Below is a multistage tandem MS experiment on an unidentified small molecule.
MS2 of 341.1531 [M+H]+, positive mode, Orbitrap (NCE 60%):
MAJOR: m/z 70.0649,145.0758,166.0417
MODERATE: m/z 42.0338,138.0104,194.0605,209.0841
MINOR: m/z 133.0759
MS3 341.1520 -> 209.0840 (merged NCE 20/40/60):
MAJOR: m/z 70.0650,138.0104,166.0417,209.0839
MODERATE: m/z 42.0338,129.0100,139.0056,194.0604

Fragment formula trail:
C19H22ClN4+ -(C8H8N2)-> C11H14ClN2+
{"formula": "C19H21ClN4", "smiles": "Cn1c(CN2CCN(c3cccc(Cl)c3)CC2)nc2ccccc21"}
